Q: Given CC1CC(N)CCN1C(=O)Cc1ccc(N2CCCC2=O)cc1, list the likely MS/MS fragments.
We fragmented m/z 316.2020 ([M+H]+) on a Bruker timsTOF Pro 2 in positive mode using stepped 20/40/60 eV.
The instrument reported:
High [30-100%]: [98.0973; 174.0918; 316.2027]
Mid [5-30%]: [106.0659; 115.1237; 299.1764]
Low [0-5%]: [119.0734; 131.0861; 202.0869]
CCS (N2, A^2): 173.3
